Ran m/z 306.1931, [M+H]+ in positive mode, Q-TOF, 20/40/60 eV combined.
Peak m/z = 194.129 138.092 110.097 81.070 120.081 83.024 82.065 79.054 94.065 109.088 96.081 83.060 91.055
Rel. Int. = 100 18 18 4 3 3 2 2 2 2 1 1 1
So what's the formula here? C15H23N5O2
Enter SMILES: Cc1noc(C2CCN(C(C)c3nc(C(C)C)no3)CC2)n1
Proposed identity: 4-(3-methyl-1,2,4-oxadiazol-5-yl)-1-{1-[3-(propan-2-yl)-1,2,4-oxadiazol-5-yl]ethyl}piperidine
